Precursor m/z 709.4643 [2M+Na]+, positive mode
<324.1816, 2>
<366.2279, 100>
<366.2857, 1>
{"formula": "C19H29N5O", "smiles": "CC(C)n1ncnc1CN(C)CC1OCCN(C)C1c1ccccc1", "instrument": "Bruker timsTOF Pro 2", "collision_energy": "60 eV", "ccs": "271.4"}
